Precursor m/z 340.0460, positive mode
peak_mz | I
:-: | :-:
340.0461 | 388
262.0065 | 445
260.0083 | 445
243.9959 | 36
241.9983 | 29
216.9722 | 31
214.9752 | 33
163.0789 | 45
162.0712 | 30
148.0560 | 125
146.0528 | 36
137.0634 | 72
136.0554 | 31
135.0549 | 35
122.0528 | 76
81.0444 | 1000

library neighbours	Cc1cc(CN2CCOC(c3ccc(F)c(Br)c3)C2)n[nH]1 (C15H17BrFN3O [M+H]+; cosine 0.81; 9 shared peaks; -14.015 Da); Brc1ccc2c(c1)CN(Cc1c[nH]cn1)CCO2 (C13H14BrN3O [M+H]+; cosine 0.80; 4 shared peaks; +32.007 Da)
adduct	[M+H]+
neutral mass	339.0383
formula	C14H15BrFN3O
precursor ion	C14H16BrFN3O+
groups	tertiary amine, benzene ring, morpholine, imidazole, aryl fluoride, aryl bromide
smiles	Fc1ccc(C2CN(Cc3c[nH]cn3)CCO2)cc1Br
instrument	Bruker timsTOF Pro 2
collision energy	stepped 20/40/60 eV
ccs	171.5
